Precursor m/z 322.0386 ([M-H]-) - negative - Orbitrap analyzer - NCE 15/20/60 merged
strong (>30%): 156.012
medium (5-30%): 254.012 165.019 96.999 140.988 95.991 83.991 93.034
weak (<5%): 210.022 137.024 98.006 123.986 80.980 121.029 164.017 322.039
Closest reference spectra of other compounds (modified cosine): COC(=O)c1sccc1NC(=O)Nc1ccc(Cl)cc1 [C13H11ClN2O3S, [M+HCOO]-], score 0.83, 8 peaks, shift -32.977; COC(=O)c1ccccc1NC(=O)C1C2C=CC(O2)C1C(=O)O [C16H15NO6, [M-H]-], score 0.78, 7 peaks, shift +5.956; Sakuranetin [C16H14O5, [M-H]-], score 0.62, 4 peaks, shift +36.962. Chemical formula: C14H13NO6S. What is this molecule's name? 3-({[2-(methoxycarbonyl)-3-thienyl]amino}carbonyl)-7-oxabicyclo[2.2.1]hept-5-ene-2-carboxylic acid. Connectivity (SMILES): COC(=O)c1sccc1NC(=O)C1C2C=CC(O2)C1C(=O)O.
